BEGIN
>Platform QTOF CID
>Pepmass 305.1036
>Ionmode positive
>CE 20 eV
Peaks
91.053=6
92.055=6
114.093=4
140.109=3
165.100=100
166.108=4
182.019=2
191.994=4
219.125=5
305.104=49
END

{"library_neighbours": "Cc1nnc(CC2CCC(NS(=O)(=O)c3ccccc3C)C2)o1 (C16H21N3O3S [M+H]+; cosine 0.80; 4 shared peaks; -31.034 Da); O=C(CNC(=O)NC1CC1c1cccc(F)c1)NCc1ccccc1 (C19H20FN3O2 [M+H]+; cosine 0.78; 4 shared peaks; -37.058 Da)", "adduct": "[M+Na]+", "neutral_mass": "282.1150", "candidate_formulas": "C12H18N4O2S (-2.4 ppm), C11H22O6S (+2.4 ppm), C12H23FO2S2 (+7.2 ppm), C11H23ClN2O2S (-8.9 ppm); 27 CHNOPSFCl formulas within 10 ppm", "formula": "C12H18N4O2S", "smiles": "CC(=O)N1CCCN(C(=O)Nc2nc(C)cs2)CC1"}
